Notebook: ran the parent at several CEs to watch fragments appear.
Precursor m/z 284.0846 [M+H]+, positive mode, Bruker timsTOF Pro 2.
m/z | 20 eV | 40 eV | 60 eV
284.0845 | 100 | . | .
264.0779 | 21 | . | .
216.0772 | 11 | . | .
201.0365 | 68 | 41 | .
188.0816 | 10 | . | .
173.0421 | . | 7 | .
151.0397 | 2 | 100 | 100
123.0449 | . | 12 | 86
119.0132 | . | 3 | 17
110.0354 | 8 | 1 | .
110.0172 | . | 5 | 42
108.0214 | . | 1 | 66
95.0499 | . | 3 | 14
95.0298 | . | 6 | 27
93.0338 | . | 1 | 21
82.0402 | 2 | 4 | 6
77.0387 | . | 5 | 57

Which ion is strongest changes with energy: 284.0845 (C12H12F2N3O3+) at the low end, 151.0397 (C8H7O3+) at the high end.
Fragments: 264.0779 C12H11FN3O3+; 216.0772 C11H10N3O2+; 201.0365 C9H7F2O3+; 151.0397 C8H7O3+; 119.0132 C7H3O2+; 93.0338 C6H5O+; 77.0387 C6H5+
Formula: C12H11F2N3O3
Smiles: COc1cc(C(=O)Nc2cn[nH]c2)ccc1OC(F)F
Name: 4-(difluoromethoxy)-3-methoxy-N-(1H-pyrazol-4-yl)benzamide
